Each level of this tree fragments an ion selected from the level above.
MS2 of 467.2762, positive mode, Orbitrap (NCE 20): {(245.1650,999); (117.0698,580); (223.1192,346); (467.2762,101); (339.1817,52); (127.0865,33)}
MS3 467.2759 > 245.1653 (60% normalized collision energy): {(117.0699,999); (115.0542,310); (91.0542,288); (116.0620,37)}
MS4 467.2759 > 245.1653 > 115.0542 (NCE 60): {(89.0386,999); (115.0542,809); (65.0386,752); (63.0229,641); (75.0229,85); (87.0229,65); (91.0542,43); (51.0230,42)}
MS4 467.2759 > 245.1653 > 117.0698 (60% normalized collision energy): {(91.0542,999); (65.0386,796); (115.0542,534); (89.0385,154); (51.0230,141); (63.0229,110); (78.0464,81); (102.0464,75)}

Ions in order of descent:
C25H35N6O3+ -(C10H14N4O2)-> C15H21N2O+ -(C6H14N2O)-> C9H7+
C25H35N6O3+ -(C10H14N4O2)-> C15H21N2O+ -(C6H12N2O)-> C9H9+
- Which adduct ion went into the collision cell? [M+H]+
- Which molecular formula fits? C25H34N6O3
- Structure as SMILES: CC(=O)N1CCN(Cc2ccc(C(C)Nc3nccc(N4C(=O)OCC4C(C)C)n3)cc2)CC1
- Substance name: Mutant IDH1 inhibitor
